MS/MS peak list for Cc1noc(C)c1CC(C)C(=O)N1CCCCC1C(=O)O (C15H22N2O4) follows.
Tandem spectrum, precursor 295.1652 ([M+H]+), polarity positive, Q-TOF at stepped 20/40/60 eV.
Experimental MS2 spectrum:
Large (over 30%) | 84.082 [C5H10N+] 130.087 [C6H12NO2+] 138.092 [C8H12NO+]
Medium (5 to 30%) | 96.082 [C6H10N+] 110.061 [C6H8NO+] 249.161 [C14H21N2O2+] 295.166 [C15H23N2O4+]
Small (up to 5%) | 81.058 [C5H7N+] 95.074 [C6H9N+] 184.097 [C9H14NO3+] 277.155 [C15H21N2O3+]
CCS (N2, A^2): 164.6
